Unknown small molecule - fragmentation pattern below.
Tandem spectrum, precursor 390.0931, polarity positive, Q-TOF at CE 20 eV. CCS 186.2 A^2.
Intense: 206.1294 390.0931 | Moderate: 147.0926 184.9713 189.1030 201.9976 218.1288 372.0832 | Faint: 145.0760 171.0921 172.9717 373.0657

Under [M+H]+, neutral M equals 390.0931 - 1.0073 = 389.0858 Da.
The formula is C17H20BrN5O (+1.8 ppm, RDBE 10).
Going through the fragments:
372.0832 C17H19BrN5+, loss of water (H2O)
206.1294 C11H16N3O+, loss of C6H5BrN2
189.1030 C11H13N2O+, loss of C6H8BrN3
184.9713 C6H6BrN2+, loss of C11H15N3O
147.0926 C9H11N2+, loss of C8H10BrN3O
Which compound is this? N-[(2-amino-5-bromopyridin-3-yl)methyl]-1-(1-methyl-1H-pyrazol-5-yl)bicyclo[2.1.1]hexane-5-carboxamide, C17H20BrN5O, SMILES Cn1nccc1C12CCC(C1)C2C(=O)NCc1cc(Br)cnc1N.
